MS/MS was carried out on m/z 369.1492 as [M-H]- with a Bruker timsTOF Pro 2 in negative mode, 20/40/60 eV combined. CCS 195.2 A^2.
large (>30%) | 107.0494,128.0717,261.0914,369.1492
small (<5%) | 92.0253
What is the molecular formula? C17H26N2O5S
Identify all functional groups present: carboxylic acid; sulfonamide; benzene ring; piperidine
Which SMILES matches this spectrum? CCC(CNS(=O)(=O)N1CCC(C(=O)O)CC1)Oc1cccc(C)c1
